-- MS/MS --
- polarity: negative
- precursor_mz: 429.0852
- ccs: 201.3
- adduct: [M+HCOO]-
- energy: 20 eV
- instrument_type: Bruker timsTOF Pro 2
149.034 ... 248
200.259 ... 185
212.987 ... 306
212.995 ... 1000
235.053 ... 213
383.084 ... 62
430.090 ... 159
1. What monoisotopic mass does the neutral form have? 384.0868
2. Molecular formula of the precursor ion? C17H16F3N4O4S-
3. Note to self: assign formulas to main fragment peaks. 212.995 C5H4F3N2O2S-, 149.034 C5H4F3N2-
4. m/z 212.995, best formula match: C5H4F3N2O2S-
5. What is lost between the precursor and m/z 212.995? C12H12N2O2
6. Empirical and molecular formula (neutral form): C16H15F3N4O2S
7. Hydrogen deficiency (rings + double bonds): 10
8. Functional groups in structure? sulfonamide; benzene ring; indole; pyrazole; trifluoromethyl
9. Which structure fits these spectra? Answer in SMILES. Cn1cc(S(=O)(=O)N2CCn3c(cc4ccccc43)C2)c(C(F)(F)F)n1
